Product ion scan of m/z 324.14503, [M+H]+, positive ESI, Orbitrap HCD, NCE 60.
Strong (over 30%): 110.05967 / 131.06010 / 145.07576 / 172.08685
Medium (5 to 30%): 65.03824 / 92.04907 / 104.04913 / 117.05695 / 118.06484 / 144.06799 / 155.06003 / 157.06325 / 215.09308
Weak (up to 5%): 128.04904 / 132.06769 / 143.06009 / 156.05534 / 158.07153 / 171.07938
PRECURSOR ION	C17H18N5O2+
FRAGMENTS	172.08685 C10H10N3+, 157.06325 C9H7N3+, 131.06010 C8H7N2+, 110.05967 C6H8NO+, 92.04907 C6H6N+
FORMULA	C17H17N5O2
SMILES	Cn1cc(-c2ncccc2CNC(=O)OCc2ccccn2)cn1
